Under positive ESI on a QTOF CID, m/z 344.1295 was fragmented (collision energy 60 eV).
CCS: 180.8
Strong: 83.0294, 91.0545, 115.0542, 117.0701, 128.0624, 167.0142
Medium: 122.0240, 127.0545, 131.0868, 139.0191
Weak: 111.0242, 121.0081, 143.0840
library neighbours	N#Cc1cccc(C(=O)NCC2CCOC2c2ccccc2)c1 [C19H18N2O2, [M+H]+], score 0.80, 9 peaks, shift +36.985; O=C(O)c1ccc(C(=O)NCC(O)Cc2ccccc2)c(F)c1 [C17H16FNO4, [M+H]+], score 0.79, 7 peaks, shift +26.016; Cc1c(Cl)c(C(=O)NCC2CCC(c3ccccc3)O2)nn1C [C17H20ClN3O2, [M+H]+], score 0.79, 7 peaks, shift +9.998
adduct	[M+H]+
candidate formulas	C19H18FNO4 (+0.7 ppm), C16H19F2NO5 (-2.6 ppm), C14H28Cl2NO2P (-3.6 ppm); 66 CHNOPSFCl formulas within 10 ppm
formula	C19H18FNO4
fragments	167.0142 C8H4FO3+; 128.0624 C10H8+; 117.0701 C9H9+; 115.0542 C9H7+; 91.0545 C7H7+
diagnostic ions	91.0545 = benzyl/tropylium
smiles	O=C(O)c1ccc(C(=O)NC2CCOC(c3ccccc3)C2)c(F)c1
